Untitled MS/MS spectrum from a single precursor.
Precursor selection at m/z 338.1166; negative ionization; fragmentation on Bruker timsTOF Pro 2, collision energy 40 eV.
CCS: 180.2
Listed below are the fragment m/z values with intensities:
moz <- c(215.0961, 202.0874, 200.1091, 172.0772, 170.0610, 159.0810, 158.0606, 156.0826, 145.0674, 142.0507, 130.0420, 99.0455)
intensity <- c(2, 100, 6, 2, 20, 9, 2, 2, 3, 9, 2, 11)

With [M-H]- as the ion type, we get M = 338.1166 + 1.0073 = 339.1239.
formula_candidates=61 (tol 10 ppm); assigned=C17H22ClNO4; error=+0.4 ppm; rdbe=7
Which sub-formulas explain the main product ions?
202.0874 C12H12NO2-, loss of C5H9ClO2
200.1091 C13H14NO-, loss of C4H7ClO3
170.0610 C11H8NO-, loss of C6H13ClO3
159.0810 C11H11O-, loss of C6H10ClNO3
142.0507 C6H8NO3-, loss of C11H13ClO
99.0455 C5H7O2-, loss of C12H14ClNO2
Spectrum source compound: CCCC(NC(=O)C1(c2ccccc2Cl)CCOCC1)C(=O)O, C17H22ClNO4.
